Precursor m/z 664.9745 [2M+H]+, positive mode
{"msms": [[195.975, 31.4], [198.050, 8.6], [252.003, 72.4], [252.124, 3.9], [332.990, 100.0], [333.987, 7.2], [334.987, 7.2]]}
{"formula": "C11H13BrN2O3S", "fragments": "332.990 C11H14BrN2O3S+, 195.975 C8H7BrN+", "smiles": "CCC(=O)N1CCc2cc(Br)c(S(N)(=O)=O)cc21", "name": "5-bromo-1-propanoyl-2,3-dihydro-1H-indole-6-sulfonamide", "instrument": "Bruker timsTOF Pro 2", "collision_energy": "stepped 20/40/60 eV", "ccs": "210.7"}
